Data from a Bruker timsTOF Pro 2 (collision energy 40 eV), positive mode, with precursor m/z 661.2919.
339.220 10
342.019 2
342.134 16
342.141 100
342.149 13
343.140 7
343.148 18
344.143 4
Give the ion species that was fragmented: [2M+Na]+. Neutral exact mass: 319.1508. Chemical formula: C14H20F3N3O2.
